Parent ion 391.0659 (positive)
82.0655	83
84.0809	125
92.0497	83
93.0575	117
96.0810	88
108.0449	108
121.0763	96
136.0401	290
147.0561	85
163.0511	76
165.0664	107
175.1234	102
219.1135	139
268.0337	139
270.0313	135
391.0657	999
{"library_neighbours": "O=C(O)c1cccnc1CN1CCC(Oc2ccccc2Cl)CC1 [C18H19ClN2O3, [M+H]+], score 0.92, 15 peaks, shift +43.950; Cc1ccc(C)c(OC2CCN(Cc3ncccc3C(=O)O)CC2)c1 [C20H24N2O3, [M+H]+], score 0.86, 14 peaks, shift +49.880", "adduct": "[M+H]+", "formula": "C18H19BrN2O3", "fragments": "268.0337 C12H15BrNO+, 219.1135 C12H15N2O2+, 136.0401 C7H6NO2+, 93.0575 C6H7N+, 84.0809 C5H10N+", "smiles": "O=C(O)c1cccnc1CN1CCC(Oc2cccc(Br)c2)CC1", "instrument": "Bruker timsTOF Pro 2", "collision_energy": "stepped 20/40/60 eV", "ccs": "189.0"}
